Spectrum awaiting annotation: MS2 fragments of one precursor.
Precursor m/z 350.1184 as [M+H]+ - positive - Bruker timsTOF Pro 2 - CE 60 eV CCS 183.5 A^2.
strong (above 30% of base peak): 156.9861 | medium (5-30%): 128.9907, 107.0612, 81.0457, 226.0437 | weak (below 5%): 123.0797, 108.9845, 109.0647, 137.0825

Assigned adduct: [M+H]+. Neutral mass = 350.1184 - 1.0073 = 349.1111 Da.
Mass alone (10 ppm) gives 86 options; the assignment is C16H17ClFN5O, error +1.6 ppm, RDBE 10.
Formulas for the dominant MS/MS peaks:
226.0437 C11H10ClFNO+, loss of C5H8N4
156.9861 C7H3ClFO+, loss of C9H15N5
128.9907 C6H3ClF+, loss of C10H15N5O
Substructure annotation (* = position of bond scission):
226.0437 *CCN(CC*)C(=O)c1c(F)cccc1Cl
156.9861 *C(=O)c1c(F)cccc1Cl
128.9907 *c1c(F)cccc1Cl
We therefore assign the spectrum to CNc1cc(N2CCN(C(=O)c3c(F)cccc3Cl)CC2)ncn1, a compound of formula C16H17ClFN5O.
